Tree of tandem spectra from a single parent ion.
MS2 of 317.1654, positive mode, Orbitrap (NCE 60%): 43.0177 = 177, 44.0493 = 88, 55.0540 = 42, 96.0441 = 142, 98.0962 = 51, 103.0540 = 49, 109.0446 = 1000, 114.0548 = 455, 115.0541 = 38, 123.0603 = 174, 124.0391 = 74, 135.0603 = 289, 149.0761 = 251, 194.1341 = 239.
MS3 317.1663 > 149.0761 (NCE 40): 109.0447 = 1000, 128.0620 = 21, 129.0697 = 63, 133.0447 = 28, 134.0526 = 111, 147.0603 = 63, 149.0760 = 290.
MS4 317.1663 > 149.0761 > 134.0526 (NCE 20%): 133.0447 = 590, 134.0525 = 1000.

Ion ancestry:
C18H22FN2O2+ -(C8H12N2O2)-> C10H10F+ -(CH3)-> C9H7F+
Selected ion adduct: [M+H]+. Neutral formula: C18H21FN2O2. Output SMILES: Cc1cc(CC(=O)N2CCCC(c3ccc(F)cc3)CC2)no1.
